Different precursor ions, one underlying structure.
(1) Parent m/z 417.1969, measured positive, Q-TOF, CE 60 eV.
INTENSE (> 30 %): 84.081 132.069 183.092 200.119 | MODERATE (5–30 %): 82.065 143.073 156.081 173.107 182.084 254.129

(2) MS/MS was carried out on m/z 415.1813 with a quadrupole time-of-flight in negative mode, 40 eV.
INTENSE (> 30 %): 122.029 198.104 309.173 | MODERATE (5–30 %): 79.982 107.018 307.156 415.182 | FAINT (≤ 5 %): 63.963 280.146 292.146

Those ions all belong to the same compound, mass 416.1896 from 417.1969 as [M+H]+, 416.1886 from 415.1813 as [M-H]-.
1. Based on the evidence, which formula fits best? C21H28N4O3S
2. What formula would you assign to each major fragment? from the [M-H]- precursor, 309.173 C18H21N4O-, 198.104 C12H12N3-, 122.029 C3H8NO2S-, 107.018 C3H7O2S-, 79.982 H2NO2S-
3. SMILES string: CCCS(=O)(=O)N1CCC(C(=O)Nc2c3c(nn2-c2ccccc2)CCC3)CC1
